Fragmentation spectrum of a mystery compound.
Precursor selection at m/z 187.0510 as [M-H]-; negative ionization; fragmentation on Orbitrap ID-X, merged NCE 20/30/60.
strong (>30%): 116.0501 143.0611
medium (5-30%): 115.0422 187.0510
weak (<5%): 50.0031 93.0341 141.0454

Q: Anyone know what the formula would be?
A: C10H8N2O2
Q: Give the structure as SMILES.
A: O=C(O)c1ccccc1-c1cn[nH]c1
Q: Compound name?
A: 2-(1H-pyrazol-4-yl)benzoic acid
